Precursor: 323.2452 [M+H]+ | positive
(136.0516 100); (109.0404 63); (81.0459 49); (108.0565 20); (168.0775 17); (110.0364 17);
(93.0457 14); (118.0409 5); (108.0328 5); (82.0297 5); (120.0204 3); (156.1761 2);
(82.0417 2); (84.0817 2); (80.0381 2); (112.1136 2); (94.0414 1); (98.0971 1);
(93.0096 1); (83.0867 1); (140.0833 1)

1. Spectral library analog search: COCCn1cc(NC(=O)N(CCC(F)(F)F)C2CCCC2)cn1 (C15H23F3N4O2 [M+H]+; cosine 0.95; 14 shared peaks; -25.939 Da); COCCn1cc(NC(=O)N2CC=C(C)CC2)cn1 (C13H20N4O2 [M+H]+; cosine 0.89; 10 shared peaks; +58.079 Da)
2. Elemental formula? C17H30N4O2
3. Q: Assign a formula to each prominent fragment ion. 168.0775 C7H10N3O2+; 136.0516 C6H6N3O+; 109.0404 C5H5N2O+; 108.0565 C5H6N3+; 81.0459 C4H5N2+
4. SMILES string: COCCn1cc(NC(=O)N2CCCC(C(C)(C)C)CC2)cn1
5. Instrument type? Bruker timsTOF Pro 2
6. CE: 60 eV
